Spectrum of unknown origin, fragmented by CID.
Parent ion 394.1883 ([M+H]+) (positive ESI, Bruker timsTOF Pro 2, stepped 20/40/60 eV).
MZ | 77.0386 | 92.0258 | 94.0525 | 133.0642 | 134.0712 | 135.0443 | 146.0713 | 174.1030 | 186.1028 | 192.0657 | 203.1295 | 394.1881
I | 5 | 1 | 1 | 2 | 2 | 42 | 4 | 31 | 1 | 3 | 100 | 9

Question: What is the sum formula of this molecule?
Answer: C21H23N5O3
Question: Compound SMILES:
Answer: COc1ccccc1C(=O)NCC(=O)N1CCCC(c2nnc3ccccn23)C1
